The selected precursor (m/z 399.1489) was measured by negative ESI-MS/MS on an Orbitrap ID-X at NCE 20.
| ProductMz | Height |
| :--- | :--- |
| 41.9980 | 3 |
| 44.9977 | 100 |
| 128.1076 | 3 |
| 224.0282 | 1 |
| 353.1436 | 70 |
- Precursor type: [M+HCOO]-
- What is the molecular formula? C18H24ClFN2O2
- Which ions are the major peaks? 353.1436 C18H23ClFN2O2-
- Proposed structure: N(C(=O)N(C)CC1(O)CCCC1)C1CC(c2ccc(F)c(Cl)c2)C1
- What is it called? 3-[3-(3-chloro-4-fluorophenyl)cyclobutyl]-1-[(1-hydroxycyclopentyl)methyl]-1-methylurea
